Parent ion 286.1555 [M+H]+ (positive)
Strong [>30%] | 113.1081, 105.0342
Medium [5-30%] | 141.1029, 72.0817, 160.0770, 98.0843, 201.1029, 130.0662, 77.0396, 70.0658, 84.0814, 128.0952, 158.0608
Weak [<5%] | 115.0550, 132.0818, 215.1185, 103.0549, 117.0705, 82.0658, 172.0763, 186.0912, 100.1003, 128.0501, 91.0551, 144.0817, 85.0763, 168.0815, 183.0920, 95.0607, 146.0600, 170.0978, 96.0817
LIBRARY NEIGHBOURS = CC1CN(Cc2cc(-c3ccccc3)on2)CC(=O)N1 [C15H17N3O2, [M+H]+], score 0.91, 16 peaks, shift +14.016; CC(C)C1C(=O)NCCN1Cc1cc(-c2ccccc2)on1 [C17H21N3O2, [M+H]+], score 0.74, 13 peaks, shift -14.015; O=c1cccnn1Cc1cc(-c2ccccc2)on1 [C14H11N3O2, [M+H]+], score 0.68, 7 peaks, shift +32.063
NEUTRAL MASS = 285.1477
CANDIDATE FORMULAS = C8H21ClFN7O (+0.7 ppm), C16H19N3O2 (+1.7 ppm), C15H24ClNO2 (-4.7 ppm), C12H25ClFNO3 (-8.7 ppm); 20 CHNOPSFCl formulas within 10 ppm
FORMULA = C16H19N3O2
PRECURSOR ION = C16H20N3O2+
DIAGNOSTIC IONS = 77.0396 = phenyl
SMILES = CC1CN(Cc2cc(-c3ccccc3)on2)CC(=O)N1C
NAME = 1,6-dimethyl-4-[(5-phenyl-1,2-oxazol-3-yl)methyl]piperazin-2-one
INSTRUMENT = Bruker timsTOF Pro 2
COLLISION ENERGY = 40 eV
CCS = 172.4
